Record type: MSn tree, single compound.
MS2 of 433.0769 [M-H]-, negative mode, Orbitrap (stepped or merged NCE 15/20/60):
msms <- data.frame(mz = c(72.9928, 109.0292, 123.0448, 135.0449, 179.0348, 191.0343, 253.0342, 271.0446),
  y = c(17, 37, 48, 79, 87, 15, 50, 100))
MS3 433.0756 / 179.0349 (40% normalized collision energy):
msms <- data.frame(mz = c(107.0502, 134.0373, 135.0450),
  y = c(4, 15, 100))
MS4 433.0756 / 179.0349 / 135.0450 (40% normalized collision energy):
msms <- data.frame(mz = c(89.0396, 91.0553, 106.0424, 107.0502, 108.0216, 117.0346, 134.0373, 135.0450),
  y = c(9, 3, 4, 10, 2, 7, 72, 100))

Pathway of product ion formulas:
C20H17O11-, minus C11H10O7 gives C9H7O4-, minus CO2 gives C8H7O2-
- So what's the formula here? C20H18O11
- SMILES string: O=C(C=Cc1ccc(O)c(O)c1)OC(C(=O)O)C(O)(Cc1ccc(O)c(O)c1)C(=O)O
- Annotated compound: Fukinolic acid
